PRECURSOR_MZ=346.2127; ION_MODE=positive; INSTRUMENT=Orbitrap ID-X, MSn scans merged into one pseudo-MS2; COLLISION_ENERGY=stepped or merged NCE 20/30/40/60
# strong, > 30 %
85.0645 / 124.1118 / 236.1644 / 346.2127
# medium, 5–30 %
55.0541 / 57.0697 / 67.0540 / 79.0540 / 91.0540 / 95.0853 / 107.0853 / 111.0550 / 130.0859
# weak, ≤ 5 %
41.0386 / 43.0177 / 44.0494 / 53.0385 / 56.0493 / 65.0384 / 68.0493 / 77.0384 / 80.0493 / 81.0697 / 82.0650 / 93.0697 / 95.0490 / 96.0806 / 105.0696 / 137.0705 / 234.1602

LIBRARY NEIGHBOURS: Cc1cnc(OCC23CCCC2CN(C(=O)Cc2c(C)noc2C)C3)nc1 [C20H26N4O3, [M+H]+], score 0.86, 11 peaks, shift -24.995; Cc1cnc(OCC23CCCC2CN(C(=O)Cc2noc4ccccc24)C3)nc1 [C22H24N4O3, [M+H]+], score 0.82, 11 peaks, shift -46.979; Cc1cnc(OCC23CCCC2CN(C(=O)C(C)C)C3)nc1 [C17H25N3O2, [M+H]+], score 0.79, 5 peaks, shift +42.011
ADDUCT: [M+H]+
CANDIDATE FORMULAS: C19H27N3O3 (+0.5 ppm), C16H28FN3O4 (-2.8 ppm), C15H31F3NO2P (+2.8 ppm), C14H28ClN7O (+3.0 ppm); 17 CHNOPSFCl formulas within 5 ppm
FORMULA: C19H27N3O3
FRAGMENTS: 236.1644 C14H22NO2+; 124.1118 C8H14N+; 85.0645 C5H9O+
DIAGNOSTIC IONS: 57.0697 = butyl cation
GROUPS: amide; pyrrolidine; pyrimidine
SMILES: Cc1cnc(OCC23CCCC2CN(C(=O)C2CCCCO2)C3)nc1
